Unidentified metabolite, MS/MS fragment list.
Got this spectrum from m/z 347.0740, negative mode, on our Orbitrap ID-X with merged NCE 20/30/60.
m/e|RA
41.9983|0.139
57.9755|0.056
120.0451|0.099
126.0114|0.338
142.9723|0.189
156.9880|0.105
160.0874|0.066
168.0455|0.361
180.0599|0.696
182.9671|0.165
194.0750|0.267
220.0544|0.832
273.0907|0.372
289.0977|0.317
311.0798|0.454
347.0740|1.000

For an [M-H]- ion, the uncharged species has mass 347.0740 + 1.0073 = 348.0813 Da.
Elemental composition C16H17ClN4OS (+0.3 ppm, RDBE 10), picked from 58 formulas within 5 ppm.
So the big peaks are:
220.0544 C10H10N3OS-, loss of C6H6ClN
194.0750 C9H12N3S-, loss of C7H4ClNO
182.9671 C8H4ClOS-, loss of C8H12N4
180.0599 C8H10N3S-, loss of C8H6ClNO
126.0114 C6H5ClN-, loss of C10H11N3OS
120.0451 C7H6NO-, loss of C9H10ClN3S
57.9755 CNS-, loss of C15H16ClN3O
41.9983 CNO-, loss of C15H16ClN3S; cyanate
Substructures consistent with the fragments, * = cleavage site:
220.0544 *C(=O)CSc1ccc(N2CCCC2)nn1
194.0750 *CSc1ccc(N2CCCC2)nn1
180.0599 *Sc1ccc(N2CCCC2)nn1
126.0114 *Nc1ccc(Cl)cc1
Compound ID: N~1~-(4-CHLOROPHENYL)-2-{[6-(1-PYRROLIDINYL)-3-PYRIDAZINYL]SULFANYL}ACETAMIDE; molecular formula C16H17ClN4OS; SMILES O=C(CSc1ccc(N2CCCC2)nn1)Nc1ccc(Cl)cc1
